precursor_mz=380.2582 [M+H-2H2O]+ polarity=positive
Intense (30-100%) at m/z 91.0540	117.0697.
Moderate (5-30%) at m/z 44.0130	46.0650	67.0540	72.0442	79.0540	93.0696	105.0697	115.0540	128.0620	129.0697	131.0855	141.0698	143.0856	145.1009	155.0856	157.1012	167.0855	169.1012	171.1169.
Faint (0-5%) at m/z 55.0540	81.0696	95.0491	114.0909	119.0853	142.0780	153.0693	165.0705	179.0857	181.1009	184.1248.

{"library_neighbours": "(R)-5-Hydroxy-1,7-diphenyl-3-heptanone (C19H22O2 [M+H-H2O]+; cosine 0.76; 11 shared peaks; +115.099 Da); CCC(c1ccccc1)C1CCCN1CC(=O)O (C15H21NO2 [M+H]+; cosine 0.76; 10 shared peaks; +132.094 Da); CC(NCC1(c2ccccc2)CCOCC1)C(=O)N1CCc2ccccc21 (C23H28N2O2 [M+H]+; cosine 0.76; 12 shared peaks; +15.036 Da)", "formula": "C25H37NO4", "fragments": "131.0855 C10H11+, 129.0697 C10H9+, 117.0697 C9H9+, 105.0697 C8H9+, 91.0540 C7H7+", "class": "Lipids and lipid-like molecules > Fatty Acyls > Eicosanoids", "smiles": "c1cccc(CCC(O)C=CC2C(O)CC(O)C2CC=CCCCC(=O)NCC)c1", "name": "Bimatoprost", "instrument": "Orbitrap ID-X", "collision_energy": "NCE 60%"}
